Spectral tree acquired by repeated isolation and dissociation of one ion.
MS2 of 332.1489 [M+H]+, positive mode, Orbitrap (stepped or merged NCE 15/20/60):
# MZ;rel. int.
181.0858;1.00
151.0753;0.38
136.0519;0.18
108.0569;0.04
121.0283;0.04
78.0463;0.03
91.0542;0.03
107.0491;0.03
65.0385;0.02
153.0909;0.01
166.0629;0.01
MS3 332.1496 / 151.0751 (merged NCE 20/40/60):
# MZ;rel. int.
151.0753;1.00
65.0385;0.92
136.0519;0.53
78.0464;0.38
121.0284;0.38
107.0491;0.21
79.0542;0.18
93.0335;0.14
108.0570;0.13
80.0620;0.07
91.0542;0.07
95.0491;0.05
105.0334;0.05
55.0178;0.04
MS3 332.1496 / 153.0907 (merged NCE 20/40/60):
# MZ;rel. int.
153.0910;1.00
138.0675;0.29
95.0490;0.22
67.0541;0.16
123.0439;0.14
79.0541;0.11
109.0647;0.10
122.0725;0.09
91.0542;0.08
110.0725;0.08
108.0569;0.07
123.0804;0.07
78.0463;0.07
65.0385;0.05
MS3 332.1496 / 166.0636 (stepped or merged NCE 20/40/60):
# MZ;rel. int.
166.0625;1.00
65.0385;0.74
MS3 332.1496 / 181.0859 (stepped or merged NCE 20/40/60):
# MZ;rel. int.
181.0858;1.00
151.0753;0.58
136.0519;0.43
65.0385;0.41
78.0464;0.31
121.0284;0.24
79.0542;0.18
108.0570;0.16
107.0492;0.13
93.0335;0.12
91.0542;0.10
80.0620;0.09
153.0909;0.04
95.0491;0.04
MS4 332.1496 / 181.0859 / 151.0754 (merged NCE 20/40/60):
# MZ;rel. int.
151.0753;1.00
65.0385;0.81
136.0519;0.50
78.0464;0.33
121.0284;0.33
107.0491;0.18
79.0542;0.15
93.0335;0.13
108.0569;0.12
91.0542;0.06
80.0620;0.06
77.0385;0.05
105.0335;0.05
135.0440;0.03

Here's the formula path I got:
C18H22NO5+, minus C9H11NO3 gives C9H11O2+
C18H22NO5+, minus C9H9NO3 gives C9H13O2+
C18H22NO5+, minus C9H12NO2 gives C9H10O3+
C18H22NO5+, minus C8H9NO2 gives C10H13O3+, minus CH2O gives C9H11O2+
State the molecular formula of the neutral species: C18H21NO5
Name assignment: 1-(1,3-benzodioxol-5-yl)-N-(2,4,5-trimethoxybenzyl)methanamine
Enter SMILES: COc1cc(OC)c(OC)cc1CNCc1ccc2c(c1)OCO2
